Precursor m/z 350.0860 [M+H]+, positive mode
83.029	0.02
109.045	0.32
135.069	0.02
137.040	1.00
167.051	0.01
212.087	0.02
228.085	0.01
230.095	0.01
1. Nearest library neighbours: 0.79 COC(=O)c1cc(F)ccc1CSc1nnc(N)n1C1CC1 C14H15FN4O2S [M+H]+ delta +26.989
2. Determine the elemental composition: C17H16FNO4S
3. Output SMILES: O=C(CS(=O)Cc1cc(F)cc2c1OCOC2)Nc1ccccc1
4. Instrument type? Bruker timsTOF Pro 2
5. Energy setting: 40 eV
6. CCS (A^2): 168.5
